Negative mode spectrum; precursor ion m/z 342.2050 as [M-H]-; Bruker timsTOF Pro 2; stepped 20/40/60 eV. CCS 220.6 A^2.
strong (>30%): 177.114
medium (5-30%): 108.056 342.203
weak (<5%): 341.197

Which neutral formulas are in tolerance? C17H25N7O (+0.6 ppm), C17H33N3S2 (+2.0 ppm), C11H30ClN7O3 (+7.0 ppm), C12H31FN5O3P (-7.5 ppm), C10H30N7O4P (+7.5 ppm); 24 CHNOPSFCl formulas within 10 ppm. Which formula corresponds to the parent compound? C17H25N7O. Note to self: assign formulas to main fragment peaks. 177.114 C9H13N4-, 108.056 C5H6N3-. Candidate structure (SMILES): Cc1nccc(N2CCN(C(=O)Nc3cnn(CC(C)C)c3)CC2)n1.
